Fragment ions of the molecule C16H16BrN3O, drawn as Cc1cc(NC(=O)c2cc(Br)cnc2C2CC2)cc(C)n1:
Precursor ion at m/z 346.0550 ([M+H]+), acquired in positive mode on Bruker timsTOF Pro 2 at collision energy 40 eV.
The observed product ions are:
abundant (> 30 %): 117.0583, 124.0767, 145.0534, 195.9761, 223.9712, 288.0137. less abundant (5–30 %): 116.0507, 123.0927, 149.0718, 169.9602, 183.0925, 194.9684, 197.9915, 262.0103, 273.9981, 317.0166, 346.0555.
Ion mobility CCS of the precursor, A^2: 179.6
